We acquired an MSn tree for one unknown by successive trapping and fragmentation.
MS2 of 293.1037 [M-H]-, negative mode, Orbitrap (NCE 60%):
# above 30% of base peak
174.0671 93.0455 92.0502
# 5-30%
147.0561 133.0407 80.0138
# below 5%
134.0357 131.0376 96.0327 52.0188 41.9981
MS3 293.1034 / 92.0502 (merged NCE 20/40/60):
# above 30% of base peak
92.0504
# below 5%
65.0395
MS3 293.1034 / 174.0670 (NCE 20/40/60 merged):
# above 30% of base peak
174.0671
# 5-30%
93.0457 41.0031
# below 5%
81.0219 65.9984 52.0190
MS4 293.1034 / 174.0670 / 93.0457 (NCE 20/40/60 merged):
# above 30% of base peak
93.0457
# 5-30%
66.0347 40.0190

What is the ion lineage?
C16H13N4O2-, minus C10H7N3O2 gives C6H6N-
C16H13N4O2-, minus C7H5NO gives C9H8N3O-
- Suggest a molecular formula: C16H14N4O2
- SMILES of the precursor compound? Cc1[nH]n(-c2ccccn2)c(=O)c1C(=O)Nc1ccccc1
- Compound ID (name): DMT1 blocker 1
